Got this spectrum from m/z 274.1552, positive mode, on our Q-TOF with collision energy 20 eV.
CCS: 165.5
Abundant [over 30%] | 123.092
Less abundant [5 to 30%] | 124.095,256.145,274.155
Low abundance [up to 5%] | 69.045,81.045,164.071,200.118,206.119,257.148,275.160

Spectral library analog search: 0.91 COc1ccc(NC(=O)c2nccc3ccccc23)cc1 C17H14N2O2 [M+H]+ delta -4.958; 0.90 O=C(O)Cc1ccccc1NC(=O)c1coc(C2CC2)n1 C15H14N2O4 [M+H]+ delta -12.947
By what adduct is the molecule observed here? [M+H]+
What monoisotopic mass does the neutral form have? 273.1477
Suggest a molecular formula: C15H19N3O2
MS2 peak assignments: 256.145 C15H18N3O+, 164.071 C9H10NO2+, 123.092 C7H11N2+, 81.045 C4H5N2+
Can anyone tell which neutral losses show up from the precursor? H2O (water) to 256.145
Q: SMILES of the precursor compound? Cc1cc(NC(C)CCn2cccn2)cc(C(=O)O)c1
